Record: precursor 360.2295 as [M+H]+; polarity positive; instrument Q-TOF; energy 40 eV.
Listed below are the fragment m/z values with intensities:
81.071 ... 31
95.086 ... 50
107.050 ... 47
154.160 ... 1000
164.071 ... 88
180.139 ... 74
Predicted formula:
C20H29N3O3
Give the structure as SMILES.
NC(=O)COc1cccc(CNC(=O)N2CCC(C3CCCC3)CC2)c1
